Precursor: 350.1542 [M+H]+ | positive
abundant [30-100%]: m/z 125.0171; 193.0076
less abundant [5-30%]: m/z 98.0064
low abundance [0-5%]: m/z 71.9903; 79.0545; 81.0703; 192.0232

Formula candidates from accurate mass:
C12H26F2NO6P (+1.0 ppm), C17H23N3O3S (+2.6 ppm), C13H27F3NO2PS (+4.9 ppm), C12H24ClN7OS (+5.1 ppm), C11H23ClF3N5O2 (-6.6 ppm); 61 CHNOPSFCl formulas within 10 ppm
Which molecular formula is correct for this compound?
C17H23N3O3S
Moieties:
amide, alcohol, thiazole, pyrimidine
Compound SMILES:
C(C)(CO)(NC(=O)c1cnc2sc(C)cn2c1=O)C1CCCCC1
Instrument:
Bruker timsTOF Pro 2
Which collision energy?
60 eV
Collision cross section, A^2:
183.7
